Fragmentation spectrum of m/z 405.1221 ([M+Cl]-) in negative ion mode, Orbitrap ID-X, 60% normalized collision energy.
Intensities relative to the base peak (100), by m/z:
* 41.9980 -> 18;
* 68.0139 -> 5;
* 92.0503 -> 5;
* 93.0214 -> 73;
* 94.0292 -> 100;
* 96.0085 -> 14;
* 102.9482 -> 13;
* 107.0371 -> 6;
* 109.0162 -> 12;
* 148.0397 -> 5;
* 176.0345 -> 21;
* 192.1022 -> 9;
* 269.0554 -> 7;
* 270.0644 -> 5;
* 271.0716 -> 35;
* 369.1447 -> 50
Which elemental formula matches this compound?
C20H22N2O5
Structure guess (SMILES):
COC(=O)c1ccc(NC(=O)c2ccnc(OCC3CCOCC3)c2)cc1
